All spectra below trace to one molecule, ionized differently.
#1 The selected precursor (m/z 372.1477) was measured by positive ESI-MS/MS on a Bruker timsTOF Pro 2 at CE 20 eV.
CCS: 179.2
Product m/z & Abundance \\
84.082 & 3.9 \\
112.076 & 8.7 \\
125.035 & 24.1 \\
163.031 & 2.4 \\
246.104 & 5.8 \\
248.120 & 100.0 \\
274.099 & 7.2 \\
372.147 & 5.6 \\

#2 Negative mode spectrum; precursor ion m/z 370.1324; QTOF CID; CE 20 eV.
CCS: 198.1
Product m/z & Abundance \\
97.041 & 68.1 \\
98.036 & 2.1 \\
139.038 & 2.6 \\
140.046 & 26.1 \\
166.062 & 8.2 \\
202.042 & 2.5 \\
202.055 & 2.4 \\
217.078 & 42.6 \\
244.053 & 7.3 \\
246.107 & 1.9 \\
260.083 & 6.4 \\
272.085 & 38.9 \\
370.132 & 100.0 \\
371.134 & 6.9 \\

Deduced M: 371.1404 from 372.1477 as [M+H]+, 371.1397 from 370.1324 as [M-H]-.
What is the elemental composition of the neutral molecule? C18H18FN5O3. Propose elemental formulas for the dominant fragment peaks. from the [M+H]+ precursor, 274.099 C14H13FN3O2+; 248.120 C13H15FN3O+; 246.104 C13H13FN3O+; 112.076 C6H10NO+; 84.082 C5H10N+. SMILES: c1cc(-c2noc(C3CCCN(C(=O)Nc4cc(C)on4)C3)n2)ccc1F.
